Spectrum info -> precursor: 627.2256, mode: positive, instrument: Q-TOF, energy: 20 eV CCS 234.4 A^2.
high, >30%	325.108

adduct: [2M+Na]+
neutral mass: 302.1179
formula: C15H15FN4O2
